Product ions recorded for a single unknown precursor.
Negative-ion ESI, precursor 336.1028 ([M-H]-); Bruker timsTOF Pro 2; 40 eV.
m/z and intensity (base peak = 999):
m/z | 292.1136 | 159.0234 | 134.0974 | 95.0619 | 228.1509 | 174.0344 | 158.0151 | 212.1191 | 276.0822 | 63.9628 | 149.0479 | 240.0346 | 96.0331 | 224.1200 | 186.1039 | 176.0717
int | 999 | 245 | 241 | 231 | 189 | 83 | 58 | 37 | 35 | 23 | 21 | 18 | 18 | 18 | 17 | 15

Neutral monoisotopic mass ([M-H]-): 336.1028 + 1.0073 = 337.1101 Da
Within 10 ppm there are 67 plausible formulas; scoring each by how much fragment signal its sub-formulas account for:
C15H19N3O4S +1.3 ppm, 100%
C12H20FN3O5S -2.1 ppm, 97%
C10H20ClN7O2S +3.9 ppm, 92%
C15H19N3O4S was retained as the molecular formula: +1.3 ppm, RDBE 8, best fragment agreement.
Peak-by-peak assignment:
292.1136 C14H18N3O2S-, loss of carbon dioxide (CO2)
276.0822 C13H14N3O2S-, loss of C2H4O2
174.0344 C5H8N3O2S-, loss of C10H10O2
159.0234 C5H7N2O2S-, loss of C10H11NO2
158.0151 C5H6N2O2S-, loss of C10H12NO2
134.0974 C9H12N-, loss of C6H6N2O4S
95.0619 C5H7N2-, loss of C10H11NO4S
Annotation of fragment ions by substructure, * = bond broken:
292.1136 *c1cccc(C(C)C)c1NS(=O)(=O)c1c(C)cnn1C
174.0344 *NS(=O)(=O)c1c(C)cnn1C
159.0234 *S(=O)(=O)c1c(C)cnn1C
158.0151 *S(=O)(=O)c1c(C)cnn1C
Best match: Cc1cnn(C)c1S(=O)(=O)Nc1c(C(=O)O)cccc1C(C)C [C15H19N3O4S]
